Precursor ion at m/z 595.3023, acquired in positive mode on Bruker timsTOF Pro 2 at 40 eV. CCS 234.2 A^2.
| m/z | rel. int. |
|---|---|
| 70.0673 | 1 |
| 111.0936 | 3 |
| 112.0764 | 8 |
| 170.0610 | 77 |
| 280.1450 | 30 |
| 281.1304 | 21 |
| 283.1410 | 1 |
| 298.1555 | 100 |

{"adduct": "[2M+H]+", "neutral_mass": "297.1477", "formula": "C17H19N3O2", "fragments": "298.1555 C17H20N3O2+; 281.1304 C17H17N2O2+; 280.1450 C17H18N3O+; 170.0610 C11H8NO+; 112.0764 C6H10NO+; 111.0936 C6H11N2+", "smiles": "CC1NC(=O)CCC1NC(=O)c1ccc(C2(C#N)CC2)cc1"}
